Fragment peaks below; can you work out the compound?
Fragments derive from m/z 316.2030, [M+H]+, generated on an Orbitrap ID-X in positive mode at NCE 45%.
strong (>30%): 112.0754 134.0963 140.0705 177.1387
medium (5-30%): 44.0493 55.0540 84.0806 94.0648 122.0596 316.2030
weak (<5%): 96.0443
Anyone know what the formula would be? C18H25N3O2
Inferred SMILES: CN1CCC(C(=O)N2CCC(Cc3cccnc3)CC2)CC1=O
